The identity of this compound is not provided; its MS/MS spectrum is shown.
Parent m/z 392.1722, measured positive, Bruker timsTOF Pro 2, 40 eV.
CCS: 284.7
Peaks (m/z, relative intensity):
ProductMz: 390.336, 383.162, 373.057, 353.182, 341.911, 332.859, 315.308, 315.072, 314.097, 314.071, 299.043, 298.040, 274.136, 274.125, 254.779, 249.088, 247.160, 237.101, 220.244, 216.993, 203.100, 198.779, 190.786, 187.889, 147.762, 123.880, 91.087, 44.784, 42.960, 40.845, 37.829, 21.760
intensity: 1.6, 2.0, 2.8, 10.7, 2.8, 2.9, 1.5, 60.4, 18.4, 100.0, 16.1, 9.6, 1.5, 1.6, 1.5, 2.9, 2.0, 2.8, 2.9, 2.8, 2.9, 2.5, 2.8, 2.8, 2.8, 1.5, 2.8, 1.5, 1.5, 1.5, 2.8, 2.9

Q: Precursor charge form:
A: [M+H]+
Q: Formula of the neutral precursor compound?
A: C21H21N5O3
Q: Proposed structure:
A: COc1ccc(-n2nnc(C(=O)N3Cc4ccccc4CC3C(N)=O)c2C)cc1
